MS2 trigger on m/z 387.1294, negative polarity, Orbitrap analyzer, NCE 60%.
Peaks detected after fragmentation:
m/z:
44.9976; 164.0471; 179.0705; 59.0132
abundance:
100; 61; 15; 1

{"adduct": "[M+HCOO]-", "neutral_mass": "342.1315", "formula": "C16H22O8", "precursor_ion": "C17H23O10-", "class": "Organooxygen compounds", "name": "Praeroside", "smiles": "CCC(=O)c1ccc(OC2OC(CO)C(O)C(O)C2O)c(OC)c1"}
